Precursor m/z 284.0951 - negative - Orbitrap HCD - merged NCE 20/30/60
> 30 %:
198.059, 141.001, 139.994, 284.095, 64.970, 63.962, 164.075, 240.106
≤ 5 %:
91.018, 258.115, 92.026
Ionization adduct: [M-H]-. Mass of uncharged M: 285.1035. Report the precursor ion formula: C13H18NO4S-. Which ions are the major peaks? 240.106 C12H18NO2S-, 198.059 C9H12NO2S-, 164.075 C6H14NO2S-, 141.001 C6H5O2S-, 139.994 C6H4O2S-, 91.018 C6H3O-, 64.970 HO2S-, 63.962 O2S-. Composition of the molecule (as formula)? C13H19NO4S. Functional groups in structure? carboxylic acid, sulfonamide, benzene ring. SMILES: CCCN(CCC)S(=O)(=O)c1ccc(C(=O)O)cc1. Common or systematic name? probenecid.
